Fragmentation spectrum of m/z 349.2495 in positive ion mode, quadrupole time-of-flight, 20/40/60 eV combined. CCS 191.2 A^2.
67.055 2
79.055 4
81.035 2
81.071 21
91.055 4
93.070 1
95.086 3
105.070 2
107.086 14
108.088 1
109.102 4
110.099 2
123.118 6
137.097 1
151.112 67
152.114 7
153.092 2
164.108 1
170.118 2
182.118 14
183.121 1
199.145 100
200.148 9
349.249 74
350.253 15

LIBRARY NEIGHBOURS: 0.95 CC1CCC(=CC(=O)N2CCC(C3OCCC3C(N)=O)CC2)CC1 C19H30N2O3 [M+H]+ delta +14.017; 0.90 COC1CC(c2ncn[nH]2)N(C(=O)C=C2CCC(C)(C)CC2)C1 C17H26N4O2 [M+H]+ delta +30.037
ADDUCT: [M+H]+
CANDIDATE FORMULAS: C20H32N2O3 (+2.7 ppm), C18H29FN6 (-4.4 ppm), C17H36N2O3S (-7.0 ppm), C15H30F2N6O (-7.7 ppm); 17 CHNOPSFCl formulas within 10 ppm
FORMULA: C20H32N2O3
SMILES: CC1(C)CCC(=CC(=O)N2CCC(C3OCCC3C(N)=O)CC2)CC1
